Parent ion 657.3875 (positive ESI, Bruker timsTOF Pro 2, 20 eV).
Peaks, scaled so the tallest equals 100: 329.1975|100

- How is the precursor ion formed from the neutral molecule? [2M+H]+
- Provide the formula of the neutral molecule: C18H24N4O2
- Ion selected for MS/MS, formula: C36H49N8O4+
- For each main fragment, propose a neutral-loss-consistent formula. 329.1975 C18H25N4O2+
